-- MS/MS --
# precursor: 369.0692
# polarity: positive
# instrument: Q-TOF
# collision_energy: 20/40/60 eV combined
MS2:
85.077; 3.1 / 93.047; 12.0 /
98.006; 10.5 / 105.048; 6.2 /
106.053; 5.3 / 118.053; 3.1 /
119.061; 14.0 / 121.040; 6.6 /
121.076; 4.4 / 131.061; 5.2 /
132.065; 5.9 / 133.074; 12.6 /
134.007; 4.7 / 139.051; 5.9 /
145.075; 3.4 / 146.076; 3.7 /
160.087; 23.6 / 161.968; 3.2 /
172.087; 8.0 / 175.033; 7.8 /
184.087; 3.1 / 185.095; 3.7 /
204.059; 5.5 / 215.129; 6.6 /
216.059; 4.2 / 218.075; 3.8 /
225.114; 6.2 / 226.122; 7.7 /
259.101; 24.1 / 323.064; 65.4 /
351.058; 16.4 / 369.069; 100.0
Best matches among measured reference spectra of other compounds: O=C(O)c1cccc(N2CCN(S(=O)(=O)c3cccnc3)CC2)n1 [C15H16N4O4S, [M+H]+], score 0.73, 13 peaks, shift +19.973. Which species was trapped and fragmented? [M+H]+. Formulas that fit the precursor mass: C14H16N4O4S2 (+1.7 ppm), C9H11F3N8O3S (-2.1 ppm), C11H22Cl2O9 (-5.9 ppm), C14H19ClF2N2OS2 (+6.5 ppm); 173 CHNOPSFCl formulas within 10 ppm. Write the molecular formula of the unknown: C14H16N4O4S2. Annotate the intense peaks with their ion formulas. 351.058 C14H15N4O3S2+, 323.064 C13H15N4O2S2+, 172.087 C10H10N3+, 160.087 C9H10N3+, 121.040 C6H5N2O+, 119.061 C7H7N2+, 105.048 C3H9N2S+, 98.006 C4H4NS+. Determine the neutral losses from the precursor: H2O (water) to 351.058, CH2O2 (formic acid (or H2O + CO)) to 323.064. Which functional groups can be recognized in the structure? carboxylic acid, sulfonamide, pyridine, piperazine, thiazole. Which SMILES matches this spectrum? Cc1nc(S(=O)(=O)N2CCN(c3cccc(C(=O)O)n3)CC2)cs1.
